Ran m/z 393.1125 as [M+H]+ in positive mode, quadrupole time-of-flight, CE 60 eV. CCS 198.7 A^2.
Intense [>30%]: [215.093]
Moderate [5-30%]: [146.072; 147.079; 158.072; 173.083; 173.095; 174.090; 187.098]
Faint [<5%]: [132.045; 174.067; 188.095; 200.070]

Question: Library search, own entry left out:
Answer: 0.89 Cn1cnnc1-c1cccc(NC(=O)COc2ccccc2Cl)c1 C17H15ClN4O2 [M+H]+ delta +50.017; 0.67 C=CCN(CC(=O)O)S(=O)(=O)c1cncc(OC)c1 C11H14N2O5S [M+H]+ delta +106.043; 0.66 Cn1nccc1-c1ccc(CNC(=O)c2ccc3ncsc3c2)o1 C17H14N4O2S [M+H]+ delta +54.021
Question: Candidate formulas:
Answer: C11H20N8O4S2 (+0.8 ppm), C15H18F6O5 (-1.6 ppm), C10H22ClFN6O5S (+1.9 ppm), C21H17ClN4O2 (+3.1 ppm), C13H14FN10O2P (+7.5 ppm); 177 CHNOPSFCl formulas within 10 ppm
Question: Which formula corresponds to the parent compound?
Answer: C21H17ClN4O2
Question: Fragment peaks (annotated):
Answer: 215.093 C11H11N4O+; 187.098 C10H11N4+; 174.090 C11H12NO+; 173.083 C9H9N4+; 158.072 C9H8N3+; 146.072 C8H8N3+
Question: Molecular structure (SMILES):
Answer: Cn1cnnc1-c1cccc(NC(=O)COc2ccc(Cl)c3ccccc23)c1
